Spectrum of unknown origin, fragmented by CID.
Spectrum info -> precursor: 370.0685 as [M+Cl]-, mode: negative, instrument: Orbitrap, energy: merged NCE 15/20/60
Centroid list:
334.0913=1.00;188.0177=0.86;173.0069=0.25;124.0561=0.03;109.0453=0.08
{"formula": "C17H18FNO3S", "smiles": "Cc1cc(F)ccc1S(=O)(=O)NCC1(O)Cc2ccccc2C1"}
